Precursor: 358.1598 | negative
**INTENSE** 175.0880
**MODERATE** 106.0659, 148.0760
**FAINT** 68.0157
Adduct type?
[M-H]-
Determine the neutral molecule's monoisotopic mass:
359.1667
Which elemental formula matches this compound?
C19H25N3O2S
Label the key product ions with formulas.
175.0880 C10H11N2O-; 148.0760 C9H10NO-; 106.0659 C7H8N-
Write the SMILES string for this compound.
Cc1c(NC(=O)C2CC3CCC2N3)cccc1C(=O)N1CCSCC1
Instrument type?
Bruker timsTOF Pro 2
Energy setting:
60 eV
CCS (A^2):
192.5
